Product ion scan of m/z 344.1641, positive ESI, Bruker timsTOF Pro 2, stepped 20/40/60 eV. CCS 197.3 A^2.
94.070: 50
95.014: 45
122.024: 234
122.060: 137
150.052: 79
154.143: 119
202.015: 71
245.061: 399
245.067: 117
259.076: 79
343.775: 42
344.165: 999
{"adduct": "[M+H]+", "neutral_mass": "343.1566", "candidate_formulas": "C15H25N3O4S (+0.7 ppm), C18H24F3NS (-3.9 ppm), C13H30NO5PS (-4.1 ppm), C19H17N7 (+6.6 ppm); 50 CHNOPSFCl formulas within 10 ppm", "formula": "C15H25N3O4S", "fragments": "245.061 C9H13N2O4S+; 122.060 C7H8NO+; 122.024 C6H4NO2+", "smiles": "CC(C)C1CN(C)CCN1C(=O)c1ccc(CNS(C)(=O)=O)o1", "name": "N-({5-[4-methyl-2-(propan-2-yl)piperazine-1-carbonyl]furan-2-yl}methyl)methanesulfonamide"}
